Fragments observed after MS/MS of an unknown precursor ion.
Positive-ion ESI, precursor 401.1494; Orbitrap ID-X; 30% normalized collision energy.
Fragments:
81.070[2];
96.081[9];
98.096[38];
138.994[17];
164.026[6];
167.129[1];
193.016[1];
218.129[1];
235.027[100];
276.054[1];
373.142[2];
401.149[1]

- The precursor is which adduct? [M+H]+
- Which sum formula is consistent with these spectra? C19H21ClN6O2
- Identify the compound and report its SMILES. O=C(CCc1nnc(-c2ccc(Cl)cc2)o1)N1CCC(Cn2ccnn2)CC1
